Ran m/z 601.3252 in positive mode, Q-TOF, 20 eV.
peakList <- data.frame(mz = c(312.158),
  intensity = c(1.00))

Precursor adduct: [2M+Na]+. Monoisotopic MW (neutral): 289.1678. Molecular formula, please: C17H23NO3. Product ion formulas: 312.158 C17H23NNaO3+.
